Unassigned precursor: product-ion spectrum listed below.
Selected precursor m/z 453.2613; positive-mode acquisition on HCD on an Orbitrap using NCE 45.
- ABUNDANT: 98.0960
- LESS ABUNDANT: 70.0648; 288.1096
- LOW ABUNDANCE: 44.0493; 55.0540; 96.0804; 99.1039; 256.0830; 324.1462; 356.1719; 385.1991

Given [M+H]+, one obtains M = 453.2613 - 1.0073 = 452.2540 Da.
Filtering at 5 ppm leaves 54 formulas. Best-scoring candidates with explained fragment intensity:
C24H32N6O3 +1.0 ppm, 100%
C18H38Cl2N8O -1.2 ppm, 100%
C20H37FN2O8 +1.4 ppm, 100%
C22H34F2N6S +1.4 ppm, 100%
Coverage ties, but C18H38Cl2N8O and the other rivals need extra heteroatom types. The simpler C24H32N6O3 is right (+1.0 ppm; RDBE 12).
Breaking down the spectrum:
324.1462 C17H18N5O2+, loss of C7H15NO
288.1096 C13H14N5O3+, loss of C11H19N
98.0960 C6H12N+, loss of C18H21N5O3
70.0648 C4H8N+, loss of C20H25N5O3
55.0540 C4H7+, loss of C20H26N6O3
So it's COc1cc(OC2CCN(C)CC2)ccc1Nc1ncc2c(n1)n(C1CCCC1)c(=O)n2C, which fits C24H32N6O3.
Which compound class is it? Imidazopyrimidines / Purines and purine derivatives
